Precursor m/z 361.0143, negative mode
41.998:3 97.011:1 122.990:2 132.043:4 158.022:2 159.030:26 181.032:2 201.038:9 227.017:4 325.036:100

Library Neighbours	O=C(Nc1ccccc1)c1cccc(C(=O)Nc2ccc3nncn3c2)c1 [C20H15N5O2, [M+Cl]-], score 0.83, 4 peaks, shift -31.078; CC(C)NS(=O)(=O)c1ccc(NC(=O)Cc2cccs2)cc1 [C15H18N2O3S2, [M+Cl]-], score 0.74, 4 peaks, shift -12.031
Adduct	[M+Cl]-
Candidate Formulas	C13H9F3N4OS (-0.1 ppm), C12H20Cl2N2S2 (+1.2 ppm), C11H16Cl2F4O2 (-4.4 ppm), C10H15F5O2S2 (+4.7 ppm); 50 CHNOPSFCl formulas within 5 ppm
Formula	C13H9F3N4OS
Diagnostic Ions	41.998 = cyanate
Smiles	O=C(Cc1cccs1)Nc1cnc2cc(C(F)(F)F)nn2c1
Instrument	Orbitrap ID-X
Collision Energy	NCE 15/20/60 merged
